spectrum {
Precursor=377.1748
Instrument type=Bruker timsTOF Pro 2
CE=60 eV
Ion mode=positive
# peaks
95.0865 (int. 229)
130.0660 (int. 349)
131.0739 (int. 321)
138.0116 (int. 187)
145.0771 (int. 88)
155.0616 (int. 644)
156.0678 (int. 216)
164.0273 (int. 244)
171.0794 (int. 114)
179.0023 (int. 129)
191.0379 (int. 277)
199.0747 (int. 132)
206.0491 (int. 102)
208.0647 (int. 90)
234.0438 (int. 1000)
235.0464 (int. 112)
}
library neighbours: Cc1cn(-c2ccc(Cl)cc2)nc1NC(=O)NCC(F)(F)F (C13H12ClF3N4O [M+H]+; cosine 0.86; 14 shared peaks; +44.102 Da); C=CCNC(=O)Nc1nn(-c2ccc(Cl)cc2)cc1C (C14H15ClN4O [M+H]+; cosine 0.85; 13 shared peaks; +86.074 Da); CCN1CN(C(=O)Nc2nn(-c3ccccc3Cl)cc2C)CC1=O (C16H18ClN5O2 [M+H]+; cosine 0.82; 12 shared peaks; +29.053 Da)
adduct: [M+H]+
formula: C19H25ClN4O2
name: 3-[1-(2-chlorophenyl)-4-methyl-1H-pyrazol-3-yl]-1-[4-(hydroxymethyl)cyclohexyl]-1-methylurea
smiles: Cc1cn(-c2ccccc2Cl)nc1NC(=O)N(C)C1CCC(CO)CC1
